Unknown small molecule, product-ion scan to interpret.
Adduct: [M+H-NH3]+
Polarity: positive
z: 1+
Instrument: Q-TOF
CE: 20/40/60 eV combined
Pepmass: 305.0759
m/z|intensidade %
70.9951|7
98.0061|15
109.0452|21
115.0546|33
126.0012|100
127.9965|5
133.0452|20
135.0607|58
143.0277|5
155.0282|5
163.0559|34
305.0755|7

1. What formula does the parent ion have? C15H14FN2O2S+
2. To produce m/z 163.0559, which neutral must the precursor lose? C5H6N2OS
3. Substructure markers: 109.0452 = fluorobenzyl
4. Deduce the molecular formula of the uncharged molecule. C15H16FN3O2S
5. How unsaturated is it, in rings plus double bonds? 9
6. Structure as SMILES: Cc1ncsc1C(=O)NCC(Cc1ccc(F)cc1)C(N)=O
7. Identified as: 2-[(4-fluorophenyl)methyl]-3-[(4-methyl-1,3-thiazol-5-yl)formamido]propanamide
